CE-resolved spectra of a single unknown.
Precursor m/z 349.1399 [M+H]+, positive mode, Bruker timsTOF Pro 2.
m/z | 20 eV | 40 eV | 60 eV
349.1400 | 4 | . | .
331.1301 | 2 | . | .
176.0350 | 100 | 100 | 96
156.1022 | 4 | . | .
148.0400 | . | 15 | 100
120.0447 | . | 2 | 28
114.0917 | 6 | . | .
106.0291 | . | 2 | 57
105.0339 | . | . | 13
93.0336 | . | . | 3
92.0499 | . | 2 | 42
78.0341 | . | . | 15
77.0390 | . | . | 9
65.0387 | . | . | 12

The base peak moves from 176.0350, C9H6NO3+, at the lowest energy to 148.0400, C8H6NO2+, at the highest.
Fragments	176.0350 C9H6NO3+; 148.0400 C8H6NO2+; 120.0447 C7H6NO+; 106.0291 C6H4NO+; 105.0339 C7H5O+; 92.0499 C6H6N+; 78.0341 C5H4N+; 65.0387 C5H5+
Formula	C17H20N2O6
Smiles	O=C(O)CCN(C(=O)c1ccc2c(c1)OCC(=O)N2)C1CCOCC1
